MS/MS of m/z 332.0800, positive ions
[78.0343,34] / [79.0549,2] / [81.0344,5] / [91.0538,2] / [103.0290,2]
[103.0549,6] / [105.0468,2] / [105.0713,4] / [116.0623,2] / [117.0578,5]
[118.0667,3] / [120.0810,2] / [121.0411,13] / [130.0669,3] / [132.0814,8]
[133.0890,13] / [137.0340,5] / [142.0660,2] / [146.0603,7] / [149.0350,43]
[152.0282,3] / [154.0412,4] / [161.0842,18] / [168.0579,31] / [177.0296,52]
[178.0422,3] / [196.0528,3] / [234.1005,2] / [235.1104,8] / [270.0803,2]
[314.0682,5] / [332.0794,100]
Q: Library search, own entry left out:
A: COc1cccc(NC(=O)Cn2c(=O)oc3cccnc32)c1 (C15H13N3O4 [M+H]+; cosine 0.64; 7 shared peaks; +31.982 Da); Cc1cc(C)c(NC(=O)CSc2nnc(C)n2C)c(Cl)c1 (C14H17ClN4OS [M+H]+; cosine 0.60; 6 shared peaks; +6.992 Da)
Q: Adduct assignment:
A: [M+H]+
Q: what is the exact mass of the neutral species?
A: 331.0724
Q: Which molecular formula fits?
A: C16H14ClN3O3
Q: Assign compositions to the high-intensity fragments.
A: 177.0296 C8H5N2O3+, 168.0579 C9H11ClN+, 149.0350 C7H5N2O2+
Q: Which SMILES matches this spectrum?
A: Cc1cc(C)c(NC(=O)Cn2c(=O)oc3cccnc32)c(Cl)c1
Q: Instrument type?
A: Bruker timsTOF Pro 2
Q: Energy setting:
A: 20/40/60 eV combined
Q: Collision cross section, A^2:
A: 243.9
